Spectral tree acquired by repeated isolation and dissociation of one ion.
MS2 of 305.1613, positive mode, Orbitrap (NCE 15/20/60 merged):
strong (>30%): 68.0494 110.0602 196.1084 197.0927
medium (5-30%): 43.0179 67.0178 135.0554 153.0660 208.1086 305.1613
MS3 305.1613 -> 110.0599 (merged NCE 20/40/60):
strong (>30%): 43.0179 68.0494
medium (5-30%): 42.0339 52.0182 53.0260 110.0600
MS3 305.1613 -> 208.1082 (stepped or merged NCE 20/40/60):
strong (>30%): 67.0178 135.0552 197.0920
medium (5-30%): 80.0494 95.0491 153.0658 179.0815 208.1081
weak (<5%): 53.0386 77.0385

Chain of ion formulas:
C15H21N4O3+ -(C9H13N3O2)-> C6H8NO+
C15H21N4O3+ -(C5H7NO)-> C10H14N3O2+
adduct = [M+H]+
formula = C15H20N4O3
smiles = Cc1noc(C)c1CNC(=O)c1n[nH]c2c1CC(C)OC2C
